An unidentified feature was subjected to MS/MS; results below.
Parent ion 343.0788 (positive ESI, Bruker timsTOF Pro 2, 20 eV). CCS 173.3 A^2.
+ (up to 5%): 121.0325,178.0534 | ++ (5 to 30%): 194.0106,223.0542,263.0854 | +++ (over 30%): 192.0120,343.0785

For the [M+H]+ case the neutral comes to 343.0788 - 1.0073 = 342.0715 Da.
112 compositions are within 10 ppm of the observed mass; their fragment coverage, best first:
C7H15F4N4O5P -0.3 ppm, 100%
C11H19FN2O5S2 -1.2 ppm, 100%
C14H18N2O4S2 +2.1 ppm, 100%
Candidate C14H18N2O4S2 preferred (+2.1 ppm, RDBE 7); candidates such as C7H15F4N4O5P achieve the same coverage only with more heteroatom kinds.
Fragment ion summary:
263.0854 C13H15N2O2S+, loss of CH4O2S
223.0542 C10H11N2O2S+, loss of C4H8O2S
192.0120 C9H6NO2S+, loss of C5H13NO2S
Bond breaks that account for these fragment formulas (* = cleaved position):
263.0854 *CC(C)N(C)C(=O)c1nc(-c2cccs2)oc1C
223.0542 *N(C)C(=O)c1nc(-c2cccs2)oc1C
192.0120 *C(=O)c1nc(-c2cccs2)oc1C
In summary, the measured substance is Cc1oc(-c2cccs2)nc1C(=O)N(C)C(C)CS(C)(=O)=O, of composition C14H18N2O4S2.
